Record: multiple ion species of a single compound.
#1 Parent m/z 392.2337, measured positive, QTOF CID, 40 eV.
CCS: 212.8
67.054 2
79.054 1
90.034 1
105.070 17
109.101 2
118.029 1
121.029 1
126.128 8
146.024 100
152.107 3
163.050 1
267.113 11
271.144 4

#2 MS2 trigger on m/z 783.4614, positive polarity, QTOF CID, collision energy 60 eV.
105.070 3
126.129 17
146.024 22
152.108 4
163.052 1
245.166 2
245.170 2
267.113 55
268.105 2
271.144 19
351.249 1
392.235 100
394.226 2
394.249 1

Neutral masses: 391.2264 from 392.2337 as [M+H]+; 391.2271 from 783.4614 as [2M+H]+.
Q: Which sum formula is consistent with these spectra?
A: C24H29N3O2
Q: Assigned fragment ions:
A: from the [2M+H]+ precursor, 392.235 C24H30N3O2+, 271.144 C16H19N2O2+, 267.113 C16H15N2O2+, 146.024 C8H4NO2+, 126.129 C8H16N+
Q: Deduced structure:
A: O=C(NCCc1ccccc1)c1ccc(NC(=O)N2CCC(C3CCC3)C2)cc1
